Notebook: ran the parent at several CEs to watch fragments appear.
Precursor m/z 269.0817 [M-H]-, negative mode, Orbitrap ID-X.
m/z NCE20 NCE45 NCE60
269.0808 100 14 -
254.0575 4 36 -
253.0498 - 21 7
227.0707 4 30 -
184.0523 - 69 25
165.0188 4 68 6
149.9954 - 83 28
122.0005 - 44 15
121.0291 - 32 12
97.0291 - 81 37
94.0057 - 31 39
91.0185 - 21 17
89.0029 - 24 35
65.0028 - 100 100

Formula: C16H14O4
Np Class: Shikimates and Phenylpropanoids / Flavonoids / Flavanones
Smiles: O=C1CC(c2ccccc2)Oc2cc(O)cc(OC)c21
Name: Alpinetin
